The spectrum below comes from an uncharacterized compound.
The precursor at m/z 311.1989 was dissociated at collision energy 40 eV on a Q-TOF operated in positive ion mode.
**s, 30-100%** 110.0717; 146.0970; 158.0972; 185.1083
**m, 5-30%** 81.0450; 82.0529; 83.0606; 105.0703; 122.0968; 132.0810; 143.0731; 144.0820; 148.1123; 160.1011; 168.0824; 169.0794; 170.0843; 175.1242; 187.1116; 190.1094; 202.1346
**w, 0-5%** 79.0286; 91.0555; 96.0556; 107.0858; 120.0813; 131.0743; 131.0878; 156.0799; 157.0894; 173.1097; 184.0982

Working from [M+H]+: M = 311.1989 - 1.0073 = 310.1916 Da.
With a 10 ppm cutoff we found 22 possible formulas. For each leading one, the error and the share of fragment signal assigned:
C14H23FN6O -0.4 ppm, 86%
C16H27ClN4 -2.6 ppm, 50%
C17H22N6 +3.3 ppm, 97%
C14H26N6S -7.6 ppm, 79%
Fragments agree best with C17H22N6, which has 10 rings plus double bonds and a +3.3 ppm error.
Reading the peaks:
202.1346 C12H16N3+, loss of C5H7N3
187.1116 C11H13N3+, loss of C6H10N3
185.1083 C12H13N2+, loss of C5H10N4
170.0843 C11H10N2+, loss of C6H13N4
110.0717 C5H8N3+, loss of C12H15N3
Substructures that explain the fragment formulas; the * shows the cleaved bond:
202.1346 *Nc1cnn(-c2cc(C)ccc2C)c1C
185.1083 *c1cnn(-c2cc(C)ccc2C)c1C
110.0717 *C(C)c1cnn(C)n1
Confirmed: Cc1ccc(C)c(-n2ncc(NC(C)c3cnn(C)n3)c2C)c1 (C17H22N6).
